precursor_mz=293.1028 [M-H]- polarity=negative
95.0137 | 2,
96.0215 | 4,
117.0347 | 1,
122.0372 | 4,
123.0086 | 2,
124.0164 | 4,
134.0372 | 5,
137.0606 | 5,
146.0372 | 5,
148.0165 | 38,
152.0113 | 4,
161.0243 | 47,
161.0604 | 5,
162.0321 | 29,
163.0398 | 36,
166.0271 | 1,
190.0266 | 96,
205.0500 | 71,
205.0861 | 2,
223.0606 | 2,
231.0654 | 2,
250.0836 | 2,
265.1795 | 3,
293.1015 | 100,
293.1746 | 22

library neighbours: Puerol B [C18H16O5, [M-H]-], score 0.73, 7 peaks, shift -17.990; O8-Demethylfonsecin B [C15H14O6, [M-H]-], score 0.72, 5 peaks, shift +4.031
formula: C15H18O6
precursor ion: C15H17O6-
smiles: C(c1cc2cc(OC)cc(O)c2c(=O)o1)C(O)CC(C)O
name: 3-(2,4-dihydroxypentyl)-8-hydroxy-6-methoxyisochromen-1-one
instrument: Orbitrap ID-X
collision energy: NCE 20/45/60 merged
